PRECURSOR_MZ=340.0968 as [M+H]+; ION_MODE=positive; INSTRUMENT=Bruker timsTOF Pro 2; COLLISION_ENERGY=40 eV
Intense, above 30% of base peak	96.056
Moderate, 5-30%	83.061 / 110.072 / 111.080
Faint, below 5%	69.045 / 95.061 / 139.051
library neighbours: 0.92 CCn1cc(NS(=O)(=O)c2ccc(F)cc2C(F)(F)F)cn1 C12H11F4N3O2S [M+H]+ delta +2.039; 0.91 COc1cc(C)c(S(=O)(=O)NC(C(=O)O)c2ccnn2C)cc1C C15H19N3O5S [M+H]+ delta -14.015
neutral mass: 339.0889
candidate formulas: C14H17N3O5S (+1.9 ppm), C9H15ClF5N5O (+2.9 ppm), C7H20ClF2N7S2 (+5.0 ppm), C15H18FN3OS2 (+5.9 ppm), C10H19ClN5O4P (+9.5 ppm); 86 CHNOPSFCl formulas within 10 ppm
formula: C14H17N3O5S
fragments: 110.072 C5H8N3+, 96.056 C4H6N3+, 95.061 C5H7N2+, 83.061 C4H7N2+
smiles: COc1ccc(C)cc1S(=O)(=O)NC(C(=O)O)c1ccnn1C
